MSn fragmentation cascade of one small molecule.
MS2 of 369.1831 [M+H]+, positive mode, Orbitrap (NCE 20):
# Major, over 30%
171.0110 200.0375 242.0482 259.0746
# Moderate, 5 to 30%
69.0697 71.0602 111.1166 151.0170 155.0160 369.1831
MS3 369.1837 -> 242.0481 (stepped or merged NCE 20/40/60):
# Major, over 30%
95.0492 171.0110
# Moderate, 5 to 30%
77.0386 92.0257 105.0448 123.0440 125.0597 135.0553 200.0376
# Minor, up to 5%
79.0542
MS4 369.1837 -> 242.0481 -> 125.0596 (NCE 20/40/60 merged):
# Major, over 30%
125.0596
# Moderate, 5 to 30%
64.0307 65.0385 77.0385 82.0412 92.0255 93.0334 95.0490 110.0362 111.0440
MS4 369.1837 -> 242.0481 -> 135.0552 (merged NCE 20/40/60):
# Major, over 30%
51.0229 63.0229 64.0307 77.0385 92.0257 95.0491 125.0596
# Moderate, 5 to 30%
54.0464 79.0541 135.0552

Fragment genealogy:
C18H29N2O4S+ -(C8H17N)-> C10H12NO4S+
Question: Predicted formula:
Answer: C18H28N2O4S
Question: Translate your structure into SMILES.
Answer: COc1ccc(S(=O)(=O)NCCC(=O)NC2CCCCCCC2)cc1
